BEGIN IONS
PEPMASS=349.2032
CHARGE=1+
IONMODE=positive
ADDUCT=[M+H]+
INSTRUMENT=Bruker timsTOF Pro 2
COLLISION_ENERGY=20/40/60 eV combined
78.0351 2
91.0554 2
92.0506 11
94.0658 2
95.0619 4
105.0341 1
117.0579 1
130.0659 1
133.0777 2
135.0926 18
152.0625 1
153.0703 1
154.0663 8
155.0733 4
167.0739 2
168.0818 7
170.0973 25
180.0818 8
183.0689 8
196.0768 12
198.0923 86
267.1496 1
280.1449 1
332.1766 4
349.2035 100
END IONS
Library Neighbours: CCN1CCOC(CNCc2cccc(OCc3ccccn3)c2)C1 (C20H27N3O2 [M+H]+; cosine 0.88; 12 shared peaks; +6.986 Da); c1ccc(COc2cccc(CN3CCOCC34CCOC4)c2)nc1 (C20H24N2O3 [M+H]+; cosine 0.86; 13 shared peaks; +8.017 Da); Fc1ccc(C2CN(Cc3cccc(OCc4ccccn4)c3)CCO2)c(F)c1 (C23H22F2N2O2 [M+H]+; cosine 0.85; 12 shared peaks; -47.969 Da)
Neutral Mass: 348.1950
Formula: C21H24N4O
Precursor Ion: C21H25N4O+
Fragments: 198.0923 C13H12NO+; 196.0768 C13H10NO+; 180.0818 C13H10N+; 170.0973 C12H12N+; 168.0818 C12H10N+; 154.0663 C11H8N+; 135.0926 C8H11N2+; 92.0506 C6H6N+
Diagnostic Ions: 91.0554 = benzyl/tropylium
Smiles: Cn1cc(C2CCCN2Cc2cccc(OCc3ccccn3)c2)cn1
